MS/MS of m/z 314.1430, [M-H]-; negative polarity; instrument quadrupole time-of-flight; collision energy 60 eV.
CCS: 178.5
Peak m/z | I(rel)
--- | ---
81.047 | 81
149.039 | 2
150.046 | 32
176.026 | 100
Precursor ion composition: C16H17FN5O-
Interpret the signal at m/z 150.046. C7H5FN3-
Loss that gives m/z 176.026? C8H14N2
Elemental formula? C16H18FN5O
Double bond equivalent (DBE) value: 10
Groups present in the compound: amide, benzene ring, imidazole, pyrazole, aryl fluoride
Structure, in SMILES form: CCn1nc(C)cc1C(=O)Nc1nc2ccc(F)cc2n1CC
Molecule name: 1-ethyl-N-(1-ethyl-6-fluoro-1H-1,3-benzodiazol-2-yl)-3-methyl-1H-pyrazole-5-carboxamide
